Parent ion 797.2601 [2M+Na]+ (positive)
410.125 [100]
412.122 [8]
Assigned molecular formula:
C20H22ClN3O3
Instrument:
Bruker timsTOF Pro 2
CE:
stepped 20/40/60 eV
Collision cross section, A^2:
274.6
